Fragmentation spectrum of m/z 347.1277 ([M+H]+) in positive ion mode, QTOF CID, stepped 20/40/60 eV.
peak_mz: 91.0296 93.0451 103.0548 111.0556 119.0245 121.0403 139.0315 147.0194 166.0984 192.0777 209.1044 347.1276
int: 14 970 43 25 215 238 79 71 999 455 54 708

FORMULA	C17H19ClN4O2
SMILES	CC(NC(=O)Nc1ccnc(C(=O)N(C)C)c1)c1ccc(Cl)cc1
